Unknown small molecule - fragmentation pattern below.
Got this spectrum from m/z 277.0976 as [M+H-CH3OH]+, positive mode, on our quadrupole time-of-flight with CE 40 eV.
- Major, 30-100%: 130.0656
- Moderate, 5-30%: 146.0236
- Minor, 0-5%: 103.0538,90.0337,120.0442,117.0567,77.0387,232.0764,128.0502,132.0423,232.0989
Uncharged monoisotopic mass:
308.1161
Ion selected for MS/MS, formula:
C17H13N2O2+
For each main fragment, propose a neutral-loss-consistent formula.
146.0236 C8H4NO2+; 130.0656 C9H8N+
What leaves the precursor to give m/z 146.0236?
C9H9N
Do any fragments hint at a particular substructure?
130.0656 = indolylmethyl (quinolinium)
Proposed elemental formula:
C18H16N2O3
Substructures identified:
ester; amide; methoxy; benzene ring; indole
State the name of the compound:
methyl 2-[2-(1H-indol-3-yl)acetamido]benzoate
Top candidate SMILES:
O=C(OC)c1ccccc1NC(=O)Cc1c[nH]c2ccccc12
